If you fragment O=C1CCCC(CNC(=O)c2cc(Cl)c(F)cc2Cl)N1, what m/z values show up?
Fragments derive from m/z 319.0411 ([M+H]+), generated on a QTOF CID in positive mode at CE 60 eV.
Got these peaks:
small, ≤ 5 %:
107.977 [C6HCl+], 191.950
medium, 5–30 %:
126.975 [C6HClF+], 127.983 [C6H2ClF+], 142.945 [C6HCl2+]
large, > 30 %:
162.952 [C6H2Cl2F+], 190.952
CCS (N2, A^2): 171.5
